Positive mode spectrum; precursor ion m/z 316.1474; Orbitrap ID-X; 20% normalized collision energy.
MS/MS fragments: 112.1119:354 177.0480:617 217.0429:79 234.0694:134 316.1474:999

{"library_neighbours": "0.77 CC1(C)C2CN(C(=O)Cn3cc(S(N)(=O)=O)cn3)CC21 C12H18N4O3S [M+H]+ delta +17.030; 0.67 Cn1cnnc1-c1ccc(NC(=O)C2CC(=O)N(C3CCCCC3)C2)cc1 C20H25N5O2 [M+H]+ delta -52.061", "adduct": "[M+H]+", "formula": "C17H21N3OS", "rdbe": "9", "smiles": "O=C(CNC1CCCCC1)Nc1nc(-c2ccccc2)cs1"}
